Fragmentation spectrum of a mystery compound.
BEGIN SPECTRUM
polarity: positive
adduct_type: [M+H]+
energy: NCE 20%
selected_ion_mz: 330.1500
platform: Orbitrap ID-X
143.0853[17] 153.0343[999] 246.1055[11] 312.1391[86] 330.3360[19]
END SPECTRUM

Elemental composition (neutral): C19H20FNO3
Suggested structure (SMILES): COc1ccc(C(=O)NCC(O)(c2ccccc2)C2CC2)cc1F
Best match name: N-(2-cyclopropyl-2-hydroxy-2-phenylethyl)-3-fluoro-4-methoxybenzamide
